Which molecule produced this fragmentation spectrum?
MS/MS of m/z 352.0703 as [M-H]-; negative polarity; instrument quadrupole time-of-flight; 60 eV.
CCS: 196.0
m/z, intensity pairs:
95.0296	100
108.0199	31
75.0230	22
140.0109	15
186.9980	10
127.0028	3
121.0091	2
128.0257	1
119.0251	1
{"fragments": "140.0109 C7H5FS-; 108.0199 C4H2N3O-; 95.0296 C6H4F-; 75.0230 C6H3-", "formula": "C17H12FN5OS", "smiles": "CSc1cccc(F)c1C(=O)Nc1cnn(-c2ncccc2C#N)c1"}
